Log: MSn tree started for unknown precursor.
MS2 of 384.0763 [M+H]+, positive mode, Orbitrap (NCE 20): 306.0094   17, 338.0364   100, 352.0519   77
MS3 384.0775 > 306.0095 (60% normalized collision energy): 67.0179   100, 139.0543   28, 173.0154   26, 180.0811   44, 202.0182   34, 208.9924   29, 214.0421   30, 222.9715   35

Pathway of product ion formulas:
C18H20Cl2NO4+ -(C3H10O2)-> C15H10Cl2NO2+
Q: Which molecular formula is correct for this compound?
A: C18H19Cl2NO4
Q: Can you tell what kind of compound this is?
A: Pyridines and derivatives / Hydropyridines
Q: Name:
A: felodipine
Q: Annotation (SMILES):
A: CCOC(=O)C1=C(C)NC(C)=C(C(=O)OC)C1c1cccc(Cl)c1Cl
